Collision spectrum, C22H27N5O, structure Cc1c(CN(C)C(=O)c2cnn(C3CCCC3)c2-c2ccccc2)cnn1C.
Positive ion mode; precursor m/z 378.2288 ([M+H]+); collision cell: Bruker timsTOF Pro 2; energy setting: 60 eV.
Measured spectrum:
77.039	2	C6H5+
109.076	100	C6H9N2+
116.050	6	C8H6N+
144.045	15	C9H6NO+
171.056	64	C10H7N2O+
Ion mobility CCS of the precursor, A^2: 197.9
